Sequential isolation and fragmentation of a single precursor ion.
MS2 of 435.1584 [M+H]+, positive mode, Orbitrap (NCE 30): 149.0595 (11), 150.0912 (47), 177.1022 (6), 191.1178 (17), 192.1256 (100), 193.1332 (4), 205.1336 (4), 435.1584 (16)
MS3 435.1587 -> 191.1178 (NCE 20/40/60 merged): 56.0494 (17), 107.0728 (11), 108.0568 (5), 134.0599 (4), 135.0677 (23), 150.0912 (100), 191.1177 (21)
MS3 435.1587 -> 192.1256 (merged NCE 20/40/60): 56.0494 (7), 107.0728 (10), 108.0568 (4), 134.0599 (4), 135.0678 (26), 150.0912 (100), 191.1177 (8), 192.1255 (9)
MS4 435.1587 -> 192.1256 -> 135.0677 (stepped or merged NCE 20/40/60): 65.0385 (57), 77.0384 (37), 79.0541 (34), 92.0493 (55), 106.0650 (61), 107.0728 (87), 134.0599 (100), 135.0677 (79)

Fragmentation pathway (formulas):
C21H27N2O6S+ -(C10H12O5S)-> C11H15N2O+
C21H27N2O6S+ -(C10H11O5S)-> C11H16N2O+ -(C3H7N)-> C8H9NO+
FORMULA: C21H26N2O6S
SMILES: COc1cccc(N2CCN(S(=O)(=O)CCCOc3ccc4c(c3)OCO4)CC2)c1
